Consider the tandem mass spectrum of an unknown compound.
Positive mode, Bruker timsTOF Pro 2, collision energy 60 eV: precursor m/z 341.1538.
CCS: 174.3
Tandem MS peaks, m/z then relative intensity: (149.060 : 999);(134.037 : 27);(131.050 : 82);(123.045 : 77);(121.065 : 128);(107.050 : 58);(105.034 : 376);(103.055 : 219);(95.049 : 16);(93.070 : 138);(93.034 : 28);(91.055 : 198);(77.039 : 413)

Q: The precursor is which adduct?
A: [M+H]+
Q: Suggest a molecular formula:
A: C16H24N2O4S
Q: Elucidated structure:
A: CC1CN(S(C)(=O)=O)CCC1NCc1cccc2c1OCCO2
